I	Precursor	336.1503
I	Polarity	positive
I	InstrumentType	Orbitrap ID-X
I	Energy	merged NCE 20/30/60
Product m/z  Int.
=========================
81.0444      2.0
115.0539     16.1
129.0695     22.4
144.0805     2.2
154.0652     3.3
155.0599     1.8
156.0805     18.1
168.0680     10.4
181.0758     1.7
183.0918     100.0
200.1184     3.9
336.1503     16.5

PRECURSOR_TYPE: [M+H]+. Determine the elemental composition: C20H18FN3O. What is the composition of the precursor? C20H19FN3O+. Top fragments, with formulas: 200.1184 C12H14N3+; 183.0918 C12H11N2+; 168.0680 C11H8N2+; 156.0805 C11H10N+; 154.0652 C11H8N+; 115.0539 C9H7+. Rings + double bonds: 13. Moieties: amide; benzene ring; imidazole; aryl fluoride. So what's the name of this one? 2-(2-FLUOROPHENYL)-1-{4-PHENYL-1H,4H,5H,6H,7H-IMIDAZO[4,5-C]PYRIDIN-5-YL}ETHAN-1-ONE. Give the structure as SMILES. O=C(Cc1ccccc1F)N1CCc2[nH]cnc2C1c1ccccc1.
